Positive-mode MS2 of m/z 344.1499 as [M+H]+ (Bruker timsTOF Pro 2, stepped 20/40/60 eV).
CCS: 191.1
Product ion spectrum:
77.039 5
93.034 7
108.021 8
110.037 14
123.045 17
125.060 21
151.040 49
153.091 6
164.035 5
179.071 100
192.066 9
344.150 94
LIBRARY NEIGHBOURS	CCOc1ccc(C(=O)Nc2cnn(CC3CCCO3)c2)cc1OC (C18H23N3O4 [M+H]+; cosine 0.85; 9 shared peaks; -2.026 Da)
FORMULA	C19H21NO5
PRECURSOR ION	C19H22NO5+
FRAGMENTS	192.066 C10H10NO3+; 179.071 C10H11O3+; 153.091 C9H13O2+; 151.040 C8H7O3+; 125.060 C7H9O2+; 123.045 C7H7O2+; 93.034 C6H5O+; 77.039 C6H5+
GROUPS	ester; amide; methoxy; benzene ring
SMILES	CCOC(=O)c1ccc(NC(=O)c2ccc(OC)c(OCC)c2)cc1
NAME	ethyl 4-(3-ethoxy-4-methoxybenzamido)benzoate
